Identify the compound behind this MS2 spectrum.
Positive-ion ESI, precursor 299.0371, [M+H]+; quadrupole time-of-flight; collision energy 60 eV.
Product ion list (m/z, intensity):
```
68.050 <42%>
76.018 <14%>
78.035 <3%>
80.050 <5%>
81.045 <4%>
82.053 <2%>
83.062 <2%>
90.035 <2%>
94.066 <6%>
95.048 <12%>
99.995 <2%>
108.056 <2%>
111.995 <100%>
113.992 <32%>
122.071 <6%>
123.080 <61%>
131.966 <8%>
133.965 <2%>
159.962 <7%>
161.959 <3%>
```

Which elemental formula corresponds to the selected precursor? C11H12ClN4O2S+. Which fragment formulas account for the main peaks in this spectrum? 159.962 C5H3ClNOS+; 131.966 C4H3ClNS+; 122.071 C6H8N3+; 111.995 C5H3ClN+; 76.018 C5H2N+. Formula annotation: C11H11ClN4O2S. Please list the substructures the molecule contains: sulfone; pyridine; aryl chloride. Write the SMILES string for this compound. O=S(=O)(Cc1nc(C2CC2)n[nH]1)c1ncccc1Cl.
